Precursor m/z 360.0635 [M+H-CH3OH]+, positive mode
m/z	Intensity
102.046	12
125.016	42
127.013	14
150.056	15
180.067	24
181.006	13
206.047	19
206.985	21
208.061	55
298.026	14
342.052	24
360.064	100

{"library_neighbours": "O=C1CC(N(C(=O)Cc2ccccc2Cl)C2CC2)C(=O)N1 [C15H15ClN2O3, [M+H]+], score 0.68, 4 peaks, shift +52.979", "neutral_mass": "391.0823", "formula": "C19H18ClNO6", "fragments": "342.052 C18H13ClNO4+; 208.061 C10H10NO4+; 206.047 C10H8NO4+; 180.067 C9H10NO3+; 125.016 C7H6Cl+", "neutral_losses": "H2O (water) to 342.052", "smiles": "O(C)C(=O)c1cc(OC)c(OC)cc1NC(=O)C1Cc2cc(Cl)ccc2O1", "instrument": "Bruker timsTOF Pro 2", "collision_energy": "20/40/60 eV combined", "ccs": "184.8"}
